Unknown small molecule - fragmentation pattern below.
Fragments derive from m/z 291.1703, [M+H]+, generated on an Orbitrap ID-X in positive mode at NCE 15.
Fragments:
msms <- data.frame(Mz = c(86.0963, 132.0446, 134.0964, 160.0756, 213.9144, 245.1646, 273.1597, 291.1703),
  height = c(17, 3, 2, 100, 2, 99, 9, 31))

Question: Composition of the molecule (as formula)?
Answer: C16H22N2O3
Question: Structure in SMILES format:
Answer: CCC(C)C(NC(=O)N1CCCc2ccccc21)C(=O)O
